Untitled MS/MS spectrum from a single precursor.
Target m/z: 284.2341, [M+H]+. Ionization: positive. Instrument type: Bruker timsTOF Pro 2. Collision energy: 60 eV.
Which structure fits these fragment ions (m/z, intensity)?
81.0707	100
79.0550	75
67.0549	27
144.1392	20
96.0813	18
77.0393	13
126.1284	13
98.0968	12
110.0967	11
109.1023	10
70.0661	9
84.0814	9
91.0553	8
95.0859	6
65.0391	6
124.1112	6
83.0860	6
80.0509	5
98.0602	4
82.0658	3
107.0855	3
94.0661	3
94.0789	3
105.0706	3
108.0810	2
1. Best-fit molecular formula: C15H29N3O2
2. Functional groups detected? alcohol; primary amine; urea
3. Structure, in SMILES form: NCC1CCC(NC(=O)N2CCCC(CCO)CC2)C1
